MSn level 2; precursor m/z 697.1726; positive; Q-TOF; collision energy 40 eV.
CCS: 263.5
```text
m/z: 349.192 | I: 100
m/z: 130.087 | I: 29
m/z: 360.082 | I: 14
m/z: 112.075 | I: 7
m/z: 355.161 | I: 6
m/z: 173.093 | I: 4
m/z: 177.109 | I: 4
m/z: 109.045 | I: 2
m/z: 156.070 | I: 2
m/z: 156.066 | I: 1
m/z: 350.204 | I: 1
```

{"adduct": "[2M+Na]+", "neutral_mass": "337.0919", "formula": "C15H19N3O2S2", "precursor_ion": "C30H38N6NaO4S4+", "smiles": "Cc1csc(CNS(=O)(=O)c2ccc3c(c2)N(C)CCC3)n1"}
